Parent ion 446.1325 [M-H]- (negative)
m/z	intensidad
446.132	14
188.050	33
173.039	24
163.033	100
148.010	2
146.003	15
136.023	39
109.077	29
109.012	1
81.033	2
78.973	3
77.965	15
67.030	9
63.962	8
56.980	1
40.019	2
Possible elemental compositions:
C12H26F5N5O3S2 (+0.1 ppm), C16H30FNO8S2 (+0.2 ppm), C20H25N5O3S2 (-0.2 ppm), C29H22NO2P (+2.1 ppm), C15H25F4N5O2S2 (+2.7 ppm); 118 CHNOPSFCl formulas within 5 ppm
Formula:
C20H25N5O3S2
Which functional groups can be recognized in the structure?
amide, sulfonamide, benzene ring, piperidine, imidazole, thiazole
Annotated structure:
C(=O)(Nc1nc2ccc(C)cc2s1)C1CCN(S(=O)(=O)c2cn(C(C)C)cn2)CC1
What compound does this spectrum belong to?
N-(6-METHYL-1,3-BENZOTHIAZOL-2-YL)-1-{[1-(PROPAN-2-YL)-1H-IMIDAZOL-4-YL]SULFONYL}PIPERIDINE-4-CARBOXAMIDE
Instrument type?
Orbitrap ID-X, MSn scans merged into one pseudo-MS2
Which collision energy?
stepped or merged NCE 20/40/60
